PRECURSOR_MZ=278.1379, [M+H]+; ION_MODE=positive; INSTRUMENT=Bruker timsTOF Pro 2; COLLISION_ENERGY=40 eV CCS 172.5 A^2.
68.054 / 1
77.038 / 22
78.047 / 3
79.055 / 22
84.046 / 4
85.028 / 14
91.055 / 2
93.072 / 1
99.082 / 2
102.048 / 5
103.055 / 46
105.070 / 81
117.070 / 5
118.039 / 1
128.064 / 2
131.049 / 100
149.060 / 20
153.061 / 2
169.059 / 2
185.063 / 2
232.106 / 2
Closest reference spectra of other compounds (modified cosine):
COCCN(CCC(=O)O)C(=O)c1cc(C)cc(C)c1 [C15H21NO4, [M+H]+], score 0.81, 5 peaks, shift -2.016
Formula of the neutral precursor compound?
C15H19NO4
Annotate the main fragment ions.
149.060 C9H9O2+, 131.049 C9H7O+, 105.070 C8H9+, 103.055 C8H7+, 102.048 C8H6+, 85.028 C4H5O2+, 79.055 C6H7+, 77.038 C6H5+
Are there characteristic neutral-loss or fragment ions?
91.055 = benzyl/tropylium, 77.038 = phenyl
Rings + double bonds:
7
Detected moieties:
carboxylic acid; amide; benzene ring
Compound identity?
4-{2-[(2-ethoxycyclopropyl)formamido]ethyl}benzoic acid
Assigned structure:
CCOC1CC1C(=O)NCCc1ccc(C(=O)O)cc1
